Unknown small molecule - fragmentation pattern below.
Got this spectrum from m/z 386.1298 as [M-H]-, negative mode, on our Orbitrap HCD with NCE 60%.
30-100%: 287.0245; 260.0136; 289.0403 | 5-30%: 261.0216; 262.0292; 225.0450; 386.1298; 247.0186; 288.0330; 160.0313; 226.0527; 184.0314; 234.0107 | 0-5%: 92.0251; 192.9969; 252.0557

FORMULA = C18H19ClFN7
NAME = Falnidamol
SMILES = N(c1ccc(F)c(Cl)c1)c1ncnc2cnc(NC3CCN(C)CC3)nc12
